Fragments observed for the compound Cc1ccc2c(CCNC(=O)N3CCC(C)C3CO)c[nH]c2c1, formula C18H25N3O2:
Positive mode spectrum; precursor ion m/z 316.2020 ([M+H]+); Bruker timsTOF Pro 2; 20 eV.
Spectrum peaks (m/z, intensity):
(116.108 58%)
(142.087 23%)
(158.097 100%)
(175.124 7%)
(201.103 7%)
(316.203 54%)
